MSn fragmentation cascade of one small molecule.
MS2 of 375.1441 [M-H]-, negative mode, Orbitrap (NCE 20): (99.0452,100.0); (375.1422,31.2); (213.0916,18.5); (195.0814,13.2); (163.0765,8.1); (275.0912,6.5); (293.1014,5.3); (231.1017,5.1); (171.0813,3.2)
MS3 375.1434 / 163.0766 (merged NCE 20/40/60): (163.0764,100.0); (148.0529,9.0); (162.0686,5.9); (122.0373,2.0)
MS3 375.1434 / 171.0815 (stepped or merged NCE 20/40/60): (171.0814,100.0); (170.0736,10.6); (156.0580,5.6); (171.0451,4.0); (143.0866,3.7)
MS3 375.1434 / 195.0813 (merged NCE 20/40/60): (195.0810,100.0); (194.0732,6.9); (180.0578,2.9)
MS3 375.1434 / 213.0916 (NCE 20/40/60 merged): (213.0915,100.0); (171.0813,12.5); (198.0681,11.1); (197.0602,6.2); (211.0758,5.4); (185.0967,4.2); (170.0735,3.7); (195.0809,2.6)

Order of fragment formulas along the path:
C20H23O7-, minus C8H12O6 gives C12H11O-
C20H23O7-, minus C6H12O6 gives C14H11O-
C20H23O7-, minus C6H10O5 gives C14H13O2-
Molecular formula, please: C20H24O7. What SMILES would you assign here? C=C1C(=O)CC2OC2(C)CC2OC(=O)C(=C)C2C(O)C1OC(=O)C(C)=CC.
